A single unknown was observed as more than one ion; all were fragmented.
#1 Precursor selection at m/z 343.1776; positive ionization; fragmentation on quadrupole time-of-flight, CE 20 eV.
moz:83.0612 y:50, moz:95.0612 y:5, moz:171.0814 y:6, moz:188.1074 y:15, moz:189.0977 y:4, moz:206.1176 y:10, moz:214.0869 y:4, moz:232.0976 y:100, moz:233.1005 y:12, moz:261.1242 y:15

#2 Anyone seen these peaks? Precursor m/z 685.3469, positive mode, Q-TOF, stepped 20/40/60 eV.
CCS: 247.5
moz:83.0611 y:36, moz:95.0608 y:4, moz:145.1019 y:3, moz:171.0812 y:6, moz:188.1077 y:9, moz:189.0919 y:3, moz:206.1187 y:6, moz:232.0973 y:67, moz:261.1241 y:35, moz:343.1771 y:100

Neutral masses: 342.1703 from 343.1776 as [M+H]+, 342.1698 from 685.3469 as [2M+H]+.
{"formula": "C18H22N4O3", "fragments": "from the [2M+H]+ precursor, 343.1771 C18H23N4O3+, 261.1241 C14H17N2O3+, 232.0973 C13H14NO3+, 188.1077 C12H14NO+, 83.0611 C4H7N2+", "smiles": "Cc1n[nH]cc1CNC(=O)N1CCC(c2ccccc2C(=O)O)CC1"}
